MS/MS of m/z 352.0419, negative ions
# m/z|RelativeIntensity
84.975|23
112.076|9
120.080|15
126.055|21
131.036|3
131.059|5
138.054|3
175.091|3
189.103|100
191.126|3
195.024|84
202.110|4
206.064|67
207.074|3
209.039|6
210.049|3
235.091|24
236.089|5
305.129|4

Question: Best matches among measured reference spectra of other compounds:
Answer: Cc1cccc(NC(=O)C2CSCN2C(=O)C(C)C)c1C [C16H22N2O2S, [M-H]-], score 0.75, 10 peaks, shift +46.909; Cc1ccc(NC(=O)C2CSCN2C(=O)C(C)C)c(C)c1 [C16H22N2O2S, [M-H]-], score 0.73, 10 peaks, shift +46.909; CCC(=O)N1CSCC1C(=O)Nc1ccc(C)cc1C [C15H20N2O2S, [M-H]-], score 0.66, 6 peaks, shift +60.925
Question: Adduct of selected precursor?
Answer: [M-H]-
Question: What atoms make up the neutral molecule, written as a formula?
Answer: C14H15N3O4S2
Question: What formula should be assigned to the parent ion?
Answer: C14H14N3O4S2-
Question: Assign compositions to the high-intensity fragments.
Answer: 209.039 C9H9N2O2S-; 195.024 C8H7N2O2S-
Question: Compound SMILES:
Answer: CC1Cc2cc(S(N)(=O)=O)ccc2N1Cc1csc([N+](=O)[O-])c1
Question: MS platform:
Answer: Bruker timsTOF Pro 2
Question: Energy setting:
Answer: 40 eV
Question: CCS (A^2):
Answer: 185.8
